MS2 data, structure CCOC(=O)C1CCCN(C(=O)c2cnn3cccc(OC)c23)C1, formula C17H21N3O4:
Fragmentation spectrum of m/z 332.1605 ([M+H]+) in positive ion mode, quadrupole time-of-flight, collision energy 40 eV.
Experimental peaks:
strong (>30%): 175.051
medium (5-30%): 160.027
